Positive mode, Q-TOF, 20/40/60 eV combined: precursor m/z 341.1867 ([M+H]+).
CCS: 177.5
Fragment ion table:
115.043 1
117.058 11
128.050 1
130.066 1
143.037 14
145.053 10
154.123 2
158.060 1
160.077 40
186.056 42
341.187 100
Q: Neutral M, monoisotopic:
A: 340.1787
Q: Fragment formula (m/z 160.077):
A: C10H10NO+
Q: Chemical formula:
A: C20H24N2O3
Q: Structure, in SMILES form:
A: COc1cnc2ccccc2c1C(=O)N1CCCC2(CCCOC2)C1
Q: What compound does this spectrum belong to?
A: 8-(3-methoxyquinoline-4-carbonyl)-2-oxa-8-azaspiro[5.5]undecane
